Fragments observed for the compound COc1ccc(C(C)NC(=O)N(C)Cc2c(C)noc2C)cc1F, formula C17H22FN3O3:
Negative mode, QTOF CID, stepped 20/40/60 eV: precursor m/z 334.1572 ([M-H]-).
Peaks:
+++ [> 30 %]:
125.0404 [C7H6FO-] 225.1034
++ [5–30 %]:
105.0358 110.0174 168.0836 [C9H11FNO-]
+ [≤ 5 %]:
90.0114
CCS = 183.7
